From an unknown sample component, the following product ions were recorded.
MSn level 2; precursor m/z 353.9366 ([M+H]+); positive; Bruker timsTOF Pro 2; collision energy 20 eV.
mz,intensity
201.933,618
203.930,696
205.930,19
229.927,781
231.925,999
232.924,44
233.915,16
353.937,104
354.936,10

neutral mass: 352.9292
formula: C12H8BrN3OS2
rdbe: 10
smiles: Brc1ccc(SCc2nc(-c3cccs3)no2)nc1
